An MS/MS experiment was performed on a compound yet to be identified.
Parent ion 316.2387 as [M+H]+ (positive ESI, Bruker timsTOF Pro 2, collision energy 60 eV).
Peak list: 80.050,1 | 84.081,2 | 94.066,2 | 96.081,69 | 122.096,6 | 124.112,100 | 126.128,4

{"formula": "C19H29N3O", "smiles": "N12CCCC1CCCC2C(=O)Nc1ccc(CCN(C)C)cc1", "name": "N-{4-[2-(dimethylamino)ethyl]phenyl}-octahydroindolizine-5-carboxamide"}
